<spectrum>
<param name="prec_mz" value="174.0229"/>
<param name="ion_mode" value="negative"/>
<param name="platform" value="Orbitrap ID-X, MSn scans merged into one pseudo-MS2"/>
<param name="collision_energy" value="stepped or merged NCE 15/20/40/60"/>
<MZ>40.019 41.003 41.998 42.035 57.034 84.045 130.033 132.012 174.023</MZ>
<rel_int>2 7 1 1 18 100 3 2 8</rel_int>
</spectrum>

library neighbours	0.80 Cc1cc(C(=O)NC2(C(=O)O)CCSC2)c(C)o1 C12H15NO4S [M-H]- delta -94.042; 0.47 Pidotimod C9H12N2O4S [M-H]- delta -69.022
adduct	[M-H]-
neutral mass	175.0303
candidate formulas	C6H9NO3S (-0.8 ppm), C4H3F2N5O (-2.2 ppm), C7H2FN5 (+4.3 ppm)
formula	C6H9NO3S
fragments	84.045 C4H6NO-, 57.034 C3H5O-, 41.003 C2HO-
class	Amino acids, peptides, and analogues
smiles	S1CC(C(=O)O)N(C(C)=O)C1
